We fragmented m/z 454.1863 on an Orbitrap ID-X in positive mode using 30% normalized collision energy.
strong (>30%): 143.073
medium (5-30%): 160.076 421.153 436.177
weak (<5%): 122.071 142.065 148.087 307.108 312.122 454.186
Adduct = [M+H]+
Neutral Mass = 453.1801
Precursor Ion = C26H24N5O3+
Fragments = 436.177 C26H22N5O2+; 160.076 C10H10NO+; 143.073 C10H9N+
Neutral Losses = H2O (water) to 436.177
Formula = C26H23N5O3
Rdbe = 18
Groups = amide, methoxy, benzene ring, pyridine, pyrazole, pyrimidine
Smiles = c1(C)cc(C(=O)Nc2ccc(OC)c(OCc3ccc4ccccc4n3)c2)n2nc(C)cc2n1
